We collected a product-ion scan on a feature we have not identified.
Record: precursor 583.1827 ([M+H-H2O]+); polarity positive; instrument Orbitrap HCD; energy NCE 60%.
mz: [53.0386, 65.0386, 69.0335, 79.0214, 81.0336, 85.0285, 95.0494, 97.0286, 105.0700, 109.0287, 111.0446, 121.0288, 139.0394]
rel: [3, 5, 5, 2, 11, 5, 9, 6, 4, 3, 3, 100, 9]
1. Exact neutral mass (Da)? 600.1843
2. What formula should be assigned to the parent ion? C30H31O12+
3. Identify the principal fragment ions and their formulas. 139.0394 C7H7O3+; 121.0288 C7H5O2+; 81.0336 C5H5O+
4. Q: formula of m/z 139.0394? C7H7O3+
5. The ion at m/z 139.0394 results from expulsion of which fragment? C23H24O9
6. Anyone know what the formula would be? C30H32O13
7. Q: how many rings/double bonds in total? 15
8. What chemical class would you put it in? Lipids and lipid-like molecules / Prenol lipids
9. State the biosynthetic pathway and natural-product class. Terpenoids > Monoterpenoids > Pinane monoterpenoids
10. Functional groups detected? ester; phenol; alcohol; glycoside; benzene ring
11. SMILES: O=C(OCC1OC(OC23CC4C5(O)CC2(C)OC(O5)C43COC(=O)c2ccccc2)C(O)C(O)C1O)c1ccc(O)cc1
12. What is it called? mudanpioside C
13. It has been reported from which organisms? Paeonia suffruticosa, Paeonia lactiflora
